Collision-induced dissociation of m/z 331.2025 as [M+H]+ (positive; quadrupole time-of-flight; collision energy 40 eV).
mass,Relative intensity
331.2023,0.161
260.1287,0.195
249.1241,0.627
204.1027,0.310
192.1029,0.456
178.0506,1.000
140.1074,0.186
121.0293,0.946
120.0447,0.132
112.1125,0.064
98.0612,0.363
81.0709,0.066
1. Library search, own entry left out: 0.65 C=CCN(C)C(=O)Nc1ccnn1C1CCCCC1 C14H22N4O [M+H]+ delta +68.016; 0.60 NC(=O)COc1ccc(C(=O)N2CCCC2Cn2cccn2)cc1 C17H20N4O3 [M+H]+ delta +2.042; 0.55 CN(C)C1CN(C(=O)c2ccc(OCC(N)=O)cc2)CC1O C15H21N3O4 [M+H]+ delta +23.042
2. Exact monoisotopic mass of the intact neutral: 330.1943
3. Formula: C19H26N2O3
4. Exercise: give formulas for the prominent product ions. 260.1287 C15H18NO3+; 249.1241 C13H17N2O3+; 204.1027 C12H14NO2+; 192.1029 C11H14NO2+; 178.0506 C9H8NO3+; 140.1074 C8H14NO+; 121.0293 C7H5O2+; 98.0612 C5H8NO+
5. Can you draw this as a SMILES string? O=C(COc1ccc(C(=O)N2CCCC2)cc1)NC1CCCCC1
